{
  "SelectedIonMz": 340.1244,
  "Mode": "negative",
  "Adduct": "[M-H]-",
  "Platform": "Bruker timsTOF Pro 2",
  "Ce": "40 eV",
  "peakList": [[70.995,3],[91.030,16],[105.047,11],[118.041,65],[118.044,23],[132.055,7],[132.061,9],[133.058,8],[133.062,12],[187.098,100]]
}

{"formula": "C17H19N5OS", "smiles": "C1CN(C(=O)NCc2sccc2C)CCN1c1cc(C#N)ccn1"}
